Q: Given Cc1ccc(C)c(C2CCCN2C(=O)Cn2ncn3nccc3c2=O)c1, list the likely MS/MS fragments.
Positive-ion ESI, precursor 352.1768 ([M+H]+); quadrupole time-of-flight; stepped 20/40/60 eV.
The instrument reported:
# major (over 30%)
95.025 / 149.047 [C6H5N4O+] / 177.041 [C7H5N4O2+]
# moderate (5 to 30%)
129.071 [C10H9+] / 144.094 [C11H12+] / 159.118 [C12H15+] / 176.144 [C12H18N+] / 352.177 [C19H22N5O2+]
# minor (up to 5%)
105.071 [C8H9+] / 117.070 [C9H9+] / 119.087 [C9H11+] / 131.086 [C10H11+]
Ion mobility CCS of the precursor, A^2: 181.4
